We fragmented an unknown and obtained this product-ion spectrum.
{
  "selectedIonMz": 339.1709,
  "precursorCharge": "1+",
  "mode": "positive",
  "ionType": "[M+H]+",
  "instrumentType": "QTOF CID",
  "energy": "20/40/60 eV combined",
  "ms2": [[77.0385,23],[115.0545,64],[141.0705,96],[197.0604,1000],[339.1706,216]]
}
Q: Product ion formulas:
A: 197.0604 C13H9O2+; 141.0705 C11H9+
Q: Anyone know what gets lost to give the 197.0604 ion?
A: C7H14N2O
Q: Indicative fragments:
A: 77.0385 = phenyl
Q: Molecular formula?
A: C20H22N2O3
Q: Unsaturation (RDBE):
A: 11
Q: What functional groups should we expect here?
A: amide, alcohol, tertiary amine, benzene ring, piperazine, pyrrolidine
Q: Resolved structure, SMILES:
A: O=C(c1ccccc1Oc1ccccc1)N1CCN2CC(O)CC2C1
